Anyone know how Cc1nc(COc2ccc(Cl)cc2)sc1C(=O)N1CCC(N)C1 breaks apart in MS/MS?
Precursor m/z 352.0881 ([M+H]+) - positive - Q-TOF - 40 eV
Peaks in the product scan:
266.004,0.09(C12H9ClNO2S+) 238.010,0.05(C11H9ClNOS+) 225.094,0.04 203.042,0.05 194.034,0.03
139.010,1.00 126.041,0.03 112.024,0.03 111.015,0.14(C5H5NS+) 69.988,0.03
Collision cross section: 188.6
